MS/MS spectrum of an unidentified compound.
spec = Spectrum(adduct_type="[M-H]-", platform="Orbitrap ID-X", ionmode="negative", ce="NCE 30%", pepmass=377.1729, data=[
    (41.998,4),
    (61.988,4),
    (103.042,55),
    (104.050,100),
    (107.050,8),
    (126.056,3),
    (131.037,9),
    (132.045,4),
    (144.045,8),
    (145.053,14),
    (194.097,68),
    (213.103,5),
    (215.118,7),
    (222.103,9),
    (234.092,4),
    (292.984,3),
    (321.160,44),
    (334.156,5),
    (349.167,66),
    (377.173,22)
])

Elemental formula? C20H22N6O2. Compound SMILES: N1(CC(=O)Nc2cccc(-c3nn[nH]n3)c2)CCC(OCc2ccccc2)C1.
